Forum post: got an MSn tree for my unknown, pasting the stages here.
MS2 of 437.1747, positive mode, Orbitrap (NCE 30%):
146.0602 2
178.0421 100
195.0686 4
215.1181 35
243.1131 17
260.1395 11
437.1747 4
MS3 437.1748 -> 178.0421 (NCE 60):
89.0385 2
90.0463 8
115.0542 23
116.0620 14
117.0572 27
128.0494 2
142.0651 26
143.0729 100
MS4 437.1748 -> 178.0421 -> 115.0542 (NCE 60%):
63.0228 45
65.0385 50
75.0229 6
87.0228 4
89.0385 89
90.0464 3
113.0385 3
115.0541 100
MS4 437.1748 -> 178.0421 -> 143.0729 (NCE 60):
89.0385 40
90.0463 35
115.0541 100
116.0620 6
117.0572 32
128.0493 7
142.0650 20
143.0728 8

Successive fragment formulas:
C24H26ClN4O2+ -(C14H17N3O2)-> C10H9ClN+ -(CH2ClN)-> C9H7+
C24H26ClN4O2+ -(C14H17N3O2)-> C10H9ClN+ -(Cl)-> C10H9N+
ADDUCT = [M+H]+
FORMULA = C24H25ClN4O2
SMILES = CC(C)Cn1nc(CC(=O)NCCc2c[nH]c3ccc(Cl)cc23)c2ccccc2c1=O
